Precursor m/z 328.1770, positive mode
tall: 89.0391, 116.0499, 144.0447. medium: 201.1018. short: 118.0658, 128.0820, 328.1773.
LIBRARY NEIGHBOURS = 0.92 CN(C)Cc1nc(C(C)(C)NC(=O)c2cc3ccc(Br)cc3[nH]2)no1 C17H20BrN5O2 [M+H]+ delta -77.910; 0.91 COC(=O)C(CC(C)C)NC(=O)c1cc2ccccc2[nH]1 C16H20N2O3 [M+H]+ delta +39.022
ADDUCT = [M+H]+
NEUTRAL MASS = 327.1695
FORMULA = C17H21N5O2
FRAGMENTS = 201.1018 C12H13N2O+, 144.0447 C9H6NO+, 118.0658 C8H8N+, 116.0499 C8H6N+
SMILES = o1nc(C(C)(C)NC(=O)c2cc3ccccc3[nH]2)nc1CN(C)C
INSTRUMENT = Bruker timsTOF Pro 2
COLLISION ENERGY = stepped 20/40/60 eV
CCS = 183.1
